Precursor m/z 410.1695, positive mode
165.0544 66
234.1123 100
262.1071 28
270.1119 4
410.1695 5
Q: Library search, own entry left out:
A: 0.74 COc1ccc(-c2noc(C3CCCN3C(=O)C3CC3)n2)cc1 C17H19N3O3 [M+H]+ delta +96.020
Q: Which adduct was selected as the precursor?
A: [M+H]+
Q: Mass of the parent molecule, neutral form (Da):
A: 409.1638
Q: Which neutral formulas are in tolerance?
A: C13H29ClFN3O8 (-1.2 ppm), C11H24F4N7O3P (+1.9 ppm), C22H23N3O5 (-3.8 ppm); 70 CHNOPSFCl formulas within 5 ppm
Q: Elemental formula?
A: C22H23N3O5
Q: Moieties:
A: amide, methoxy, benzene ring, pyrrolidine
Q: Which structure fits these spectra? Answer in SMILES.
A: COc1ccc(-c2noc(C3CCCN3C(=O)c3c(OC)cccc3OC)n2)cc1
Q: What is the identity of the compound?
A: 5-[1-(2,6-DIMETHOXYBENZOYL)PYRROLIDIN-2-YL]-3-(4-METHOXYPHENYL)-1,2,4-OXADIAZOLE
Q: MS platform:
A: Orbitrap ID-X
Q: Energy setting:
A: NCE 15%
